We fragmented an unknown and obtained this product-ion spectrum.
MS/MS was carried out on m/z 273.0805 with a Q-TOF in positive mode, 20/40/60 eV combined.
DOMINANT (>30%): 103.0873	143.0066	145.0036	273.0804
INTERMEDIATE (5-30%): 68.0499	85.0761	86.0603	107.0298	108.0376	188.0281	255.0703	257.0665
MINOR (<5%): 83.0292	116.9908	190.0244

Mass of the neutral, [M+H]+ basis: 273.0805 - 1.0073 = 272.0732 Da
Accurate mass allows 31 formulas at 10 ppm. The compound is C12H14ClFN2O2 (+1.6 ppm, 6 rings plus double bonds).
Assigned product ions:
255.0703 C12H13ClFN2O+, loss of water (H2O)
188.0281 C8H8ClFNO+, loss of C4H7NO
143.0066 C7H5ClF+, loss of C5H10N2O2
108.0376 C7H5F+, loss of C5H10ClN2O2
107.0298 C7H4F+, loss of C5H11ClN2O2
103.0873 C4H11N2O+, loss of C8H4ClFO
86.0603 C4H8NO+, loss of C8H7ClFNO
85.0761 C4H9N2+, loss of C8H6ClFO2
68.0499 C4H6N+, loss of C8H9ClFNO2
Which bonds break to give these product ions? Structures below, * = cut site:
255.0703 *C1CNCC1NC(=O)Cc1c(F)cccc1Cl
188.0281 *NC(=O)Cc1c(F)cccc1Cl
143.0066 *Cc1c(F)cccc1Cl
108.0376 *Cc1c(*)cccc1F
Thus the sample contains rac-2-(2-chloro-6-fluorophenyl)-N-[(3R,4S)-4-hydroxypyrrolidin-3-yl]acetamide (C12H14ClFN2O2), drawn as O=C(Cc1c(F)cccc1Cl)NC1CNCC1O.
